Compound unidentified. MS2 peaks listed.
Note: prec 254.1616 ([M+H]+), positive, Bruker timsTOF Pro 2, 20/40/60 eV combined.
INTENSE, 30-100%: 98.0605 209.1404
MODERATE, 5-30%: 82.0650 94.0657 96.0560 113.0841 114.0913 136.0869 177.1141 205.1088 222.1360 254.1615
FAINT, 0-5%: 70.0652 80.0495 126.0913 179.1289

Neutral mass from [M+H]+: 254.1616 - 1.0073 = 253.1543 Da.
6 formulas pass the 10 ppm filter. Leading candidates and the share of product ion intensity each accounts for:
C11H19N5O2 +1.8 ppm, 98%
C8H20FN5O3 -2.7 ppm, 63%
C10H23NO6 +7.1 ppm, 42%
Chosen: C11H19N5O2. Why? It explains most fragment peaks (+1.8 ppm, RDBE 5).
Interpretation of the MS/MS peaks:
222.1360 C10H16N5O+, loss of methanol (CH4O)
209.1404 C10H17N4O+, loss of formamide (or NH3 + CO) (CH3NO)
205.1088 C10H13N4O+, loss of CH7NO
177.1141 C9H13N4+, loss of C2H7NO2
136.0869 C7H10N3+, loss of C4H10N2O2
114.0913 C6H12NO+, loss of C5H8N4O
113.0841 C4H9N4+, loss of C7H11NO2
98.0605 C5H8NO+, loss of C6H12N4O
96.0560 C4H6N3+, loss of C7H14N2O2
Give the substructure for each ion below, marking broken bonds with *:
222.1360 *CC1(C(N)=O)CCCN1Cc1nc(C)n[nH]1
209.1404 *C1(COC)CCCN1Cc1nc(C)n[nH]1
205.1088 *CC1(C(*)=O)CCCN1Cc1nc(C)n[nH]1
177.1141 *CC1(*)CCCN1Cc1nc(C)n[nH]1
With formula C11H19N5O2, the structure that explains the spectrum is N1(Cc2nc(C)n[nH]2)CCCC1(COC)C(N)=O.
